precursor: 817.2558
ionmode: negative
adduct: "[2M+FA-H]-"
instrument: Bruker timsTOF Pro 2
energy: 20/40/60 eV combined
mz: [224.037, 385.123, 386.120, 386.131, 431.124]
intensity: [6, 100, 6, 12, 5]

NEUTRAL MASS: 386.1300
FORMULA: C20H22N2O4S
FRAGMENTS: 385.123 C20H21N2O4S-; 224.037 C10H10NO3S-
GROUPS: amide, lactam, sulfone, benzene ring
NAME: N-[1-(4-methanesulfonylphenyl)ethyl]-3-(2-oxopyrrolidin-1-yl)benzamide
SMILES: CC(NC(=O)c1cccc(N2CCCC2=O)c1)c1ccc(S(C)(=O)=O)cc1
